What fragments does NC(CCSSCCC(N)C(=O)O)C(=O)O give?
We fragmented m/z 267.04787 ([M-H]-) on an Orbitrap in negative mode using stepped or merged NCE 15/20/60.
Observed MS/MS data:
moderate (5–30 %): [70.99560 [C3H3S-] 88.02223 [C3H6NS-] 149.00876 [C5H9OS2-] 267.04672 [C8H15N2O4S2-]]
intense (> 30 %): [72.00863 [C2H2NO2-] 114.98549 [C4H3O2S-] 132.01201 [C4H6NO2S-] 134.02769 [C4H8NO2S-]]
